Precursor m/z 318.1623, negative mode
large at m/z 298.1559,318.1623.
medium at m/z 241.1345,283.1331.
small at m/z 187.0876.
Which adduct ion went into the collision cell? [M-H]-. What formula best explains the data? C17H22FN3O2. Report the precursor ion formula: C17H21FN3O2-. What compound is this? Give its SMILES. CN1C(=O)CCCC1C(=O)Nc1c(F)cccc1N1CCCC1. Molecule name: N-[2-fluoro-6-(pyrrolidin-1-yl)phenyl]-1-methyl-6-oxopiperidine-2-carboxamide. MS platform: Bruker timsTOF Pro 2. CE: 20 eV. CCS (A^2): 185.3.
